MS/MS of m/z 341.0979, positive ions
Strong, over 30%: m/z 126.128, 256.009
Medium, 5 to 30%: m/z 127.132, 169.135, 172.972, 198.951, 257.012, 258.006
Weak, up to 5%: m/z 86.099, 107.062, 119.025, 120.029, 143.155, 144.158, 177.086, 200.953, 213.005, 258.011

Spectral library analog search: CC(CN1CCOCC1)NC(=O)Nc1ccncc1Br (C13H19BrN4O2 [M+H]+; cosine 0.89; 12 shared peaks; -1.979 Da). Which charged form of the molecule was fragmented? [M+H]+. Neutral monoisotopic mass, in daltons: 340.0899. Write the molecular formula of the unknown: C14H21BrN4O. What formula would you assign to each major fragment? 256.009 C9H11BrN3O+, 198.951 C6H4BrN2O+, 172.972 C5H6BrN2+, 169.135 C9H17N2O+, 126.128 C8H16N+. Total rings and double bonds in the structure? 6. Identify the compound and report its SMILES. C(=O)(Nc1ccncc1Br)NC(C)CN1CCCCC1. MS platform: Bruker timsTOF Pro 2. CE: 40 eV. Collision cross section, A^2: 171.9.
